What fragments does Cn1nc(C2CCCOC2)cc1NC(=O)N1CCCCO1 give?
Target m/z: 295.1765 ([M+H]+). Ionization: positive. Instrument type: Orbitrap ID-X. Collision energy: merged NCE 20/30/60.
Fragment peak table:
Abundant (over 30%): 208.108	136.050	295.176. Less abundant (5 to 30%): 190.097	162.066. Low abundance (up to 5%): 67.054	117.102	147.091	124.050	164.084.
